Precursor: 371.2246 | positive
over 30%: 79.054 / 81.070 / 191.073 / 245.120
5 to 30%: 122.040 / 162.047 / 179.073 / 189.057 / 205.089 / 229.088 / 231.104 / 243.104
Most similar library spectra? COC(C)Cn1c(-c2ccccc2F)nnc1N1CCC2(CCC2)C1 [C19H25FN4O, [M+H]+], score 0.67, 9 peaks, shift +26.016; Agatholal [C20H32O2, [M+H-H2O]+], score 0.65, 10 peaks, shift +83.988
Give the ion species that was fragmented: [M+H]+
Write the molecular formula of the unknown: C21H27FN4O
Precursor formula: C21H28FN4O+
Annotated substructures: benzene ring; piperidine; aryl fluoride
Tentative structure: Fc1ccccc1-c1nnc(N2CCCC3(CC3)C2)n1CC1CCCCO1
Instrument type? Bruker timsTOF Pro 2
Collision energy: 60 eV
CCS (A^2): 185.6
